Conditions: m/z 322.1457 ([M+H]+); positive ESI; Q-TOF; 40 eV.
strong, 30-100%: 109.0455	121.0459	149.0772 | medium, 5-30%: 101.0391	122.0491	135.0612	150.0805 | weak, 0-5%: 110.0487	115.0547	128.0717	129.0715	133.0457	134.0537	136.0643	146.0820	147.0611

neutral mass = 321.1376
precursor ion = C17H21FNO4+
fragments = 149.0772 C10H10F+; 135.0612 C9H8F+; 121.0459 C8H6F+; 109.0455 C7H6F+; 101.0391 C8H5+
diagnostic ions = 109.0455 = fluorobenzyl
formula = C17H20FNO4
rdbe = 8
groups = carboxylic acid, amide, benzene ring, morpholine, aryl fluoride
smiles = O=C(O)CC1CN(C(=O)C2(c3ccc(F)cc3)CCC2)CCO1
